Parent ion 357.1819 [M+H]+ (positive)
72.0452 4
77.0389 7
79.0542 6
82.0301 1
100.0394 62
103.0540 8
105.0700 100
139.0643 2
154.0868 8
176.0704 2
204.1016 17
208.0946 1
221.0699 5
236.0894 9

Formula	C20H24N2O4
Fragments	204.1016 C12H14NO2+, 105.0700 C8H9+, 100.0394 C4H6NO2+
Diagnostic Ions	77.0389 = phenyl
Smiles	COc1ccc(OC)c(NC(=O)CCC(=O)NC(C)c2ccccc2)c1
Instrument	Bruker timsTOF Pro 2
Collision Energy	stepped 20/40/60 eV
Ccs	196.2
